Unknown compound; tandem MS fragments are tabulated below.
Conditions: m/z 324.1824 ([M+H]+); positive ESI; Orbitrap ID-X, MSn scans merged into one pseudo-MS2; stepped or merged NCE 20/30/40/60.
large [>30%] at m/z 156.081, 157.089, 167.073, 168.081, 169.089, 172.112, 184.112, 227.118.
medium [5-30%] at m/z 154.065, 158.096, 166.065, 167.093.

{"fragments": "227.118 C14H15N2O+; 184.112 C13H14N+; 168.081 C12H10N+; 167.073 C12H9N+; 157.089 C11H11N+", "formula": "C18H21N5O", "rdbe": "11", "smiles": "CC1=Nc2ccccc2C12CCN(C(=O)Nc1cnn(C)c1)CC2"}
